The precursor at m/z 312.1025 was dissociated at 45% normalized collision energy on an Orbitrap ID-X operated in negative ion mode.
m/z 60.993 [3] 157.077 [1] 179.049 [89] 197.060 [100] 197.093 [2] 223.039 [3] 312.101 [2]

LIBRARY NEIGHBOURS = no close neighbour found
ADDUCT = [M-H]-
CANDIDATE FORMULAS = C21H15NO2 (-1.6 ppm), C11H24NO5PS (-4.8 ppm), C14H20FN3S2 (+4.8 ppm); 23 CHNOPSFCl formulas within 5 ppm
FORMULA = C21H15NO2
FRAGMENTS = 179.049 C13H7O-
SMILES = C1(=O)c2ccccc2-c2c(C(=O)Nc3ccc(C)cc3)cccc21
